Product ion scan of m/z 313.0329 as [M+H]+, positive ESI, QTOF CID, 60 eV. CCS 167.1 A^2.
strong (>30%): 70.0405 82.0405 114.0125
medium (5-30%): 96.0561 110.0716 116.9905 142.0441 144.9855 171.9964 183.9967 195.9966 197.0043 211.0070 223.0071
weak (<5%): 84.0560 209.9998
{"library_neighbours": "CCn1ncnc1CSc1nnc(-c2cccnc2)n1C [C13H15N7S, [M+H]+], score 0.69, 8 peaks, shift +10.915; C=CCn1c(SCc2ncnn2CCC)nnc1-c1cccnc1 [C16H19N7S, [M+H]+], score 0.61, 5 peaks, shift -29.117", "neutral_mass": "312.0248", "formula": "C12H10ClFN4OS", "precursor_ion": "C12H11ClFN4OS+", "groups": "thioether; benzene ring; aryl fluoride; aryl chloride", "smiles": "CCn1ncnc1CSc1nc2cc(F)cc(Cl)c2o1"}
